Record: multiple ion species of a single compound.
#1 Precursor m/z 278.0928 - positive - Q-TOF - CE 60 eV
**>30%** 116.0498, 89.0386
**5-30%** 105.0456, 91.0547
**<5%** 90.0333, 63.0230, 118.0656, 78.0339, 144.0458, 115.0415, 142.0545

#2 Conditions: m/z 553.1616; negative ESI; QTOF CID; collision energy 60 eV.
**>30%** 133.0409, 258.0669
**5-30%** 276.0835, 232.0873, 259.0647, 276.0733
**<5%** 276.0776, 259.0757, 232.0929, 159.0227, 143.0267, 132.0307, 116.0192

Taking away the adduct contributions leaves 277.0855 from 278.0928 as [M+H]+; 277.0844 from 553.1616 as [2M-H]-.
Formula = C16H11N3O2
Fragments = from the [M+H]+ precursor, 116.0498 C8H6N+, 105.0456 C6H5N2+
Smiles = N#Cc1ccc(O)c(NC(=O)c2cccc3cc[nH]c23)c1
